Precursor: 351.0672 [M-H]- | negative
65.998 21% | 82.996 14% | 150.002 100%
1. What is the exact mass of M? 352.0742
2. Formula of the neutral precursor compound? C16H12N6O2S
3. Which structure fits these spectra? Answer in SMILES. c1cc(NC(=O)c2cc(-c3cccs3)on2)cc(-c2nnnn2C)c1
4. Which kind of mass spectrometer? Bruker timsTOF Pro 2
5. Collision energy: 40 eV
6. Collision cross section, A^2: 203.2
